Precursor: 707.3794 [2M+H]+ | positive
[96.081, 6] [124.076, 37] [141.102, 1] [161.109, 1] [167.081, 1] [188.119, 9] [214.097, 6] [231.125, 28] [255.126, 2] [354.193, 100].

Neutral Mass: 353.1852
Formula: C19H23N5O2
Precursor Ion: C38H47N10O4+
Smiles: Cc1ccc(-n2cc(NC(=O)NC3CC(=O)N(C4CC4)C3)cn2)c(C)c1
Instrument: Bruker timsTOF Pro 2
Collision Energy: 20/40/60 eV combined
Ccs: 270.4
